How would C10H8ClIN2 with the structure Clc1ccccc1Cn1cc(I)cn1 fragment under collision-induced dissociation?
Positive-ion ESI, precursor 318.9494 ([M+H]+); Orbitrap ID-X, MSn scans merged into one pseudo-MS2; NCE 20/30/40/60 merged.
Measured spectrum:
63.0229, 10; 65.0385, 4; 72.9839, 8; 89.0385, 28; 90.0463, 12; 98.9995, 13; 125.0151, 100; 318.9493, 4
